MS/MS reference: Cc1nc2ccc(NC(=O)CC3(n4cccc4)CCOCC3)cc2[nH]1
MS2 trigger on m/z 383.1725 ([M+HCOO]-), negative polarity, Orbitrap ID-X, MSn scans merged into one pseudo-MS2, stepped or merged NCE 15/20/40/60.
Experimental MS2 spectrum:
Mz 66.0343 Int 42
Mz 145.0638 Int 78
Mz 146.0245 Int 28
Mz 146.0717 Int 188
Mz 147.0279 Int 27
Mz 240.1138 Int 49
Mz 270.1244 Int 38
Mz 337.1670 Int 1000
